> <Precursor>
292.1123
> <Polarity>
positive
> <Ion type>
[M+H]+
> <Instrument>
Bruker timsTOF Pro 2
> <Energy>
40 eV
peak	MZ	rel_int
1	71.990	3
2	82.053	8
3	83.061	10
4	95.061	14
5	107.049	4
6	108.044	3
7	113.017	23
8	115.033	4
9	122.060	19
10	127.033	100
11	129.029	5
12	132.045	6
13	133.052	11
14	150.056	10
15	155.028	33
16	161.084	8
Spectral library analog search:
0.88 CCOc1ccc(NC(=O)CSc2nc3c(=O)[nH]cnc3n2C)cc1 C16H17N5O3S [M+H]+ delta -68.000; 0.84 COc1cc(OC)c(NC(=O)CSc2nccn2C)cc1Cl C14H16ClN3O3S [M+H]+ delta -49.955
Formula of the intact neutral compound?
C14H17N3O2S
What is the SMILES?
CCOc1ccc(NC(=O)CSc2nccn2C)cc1
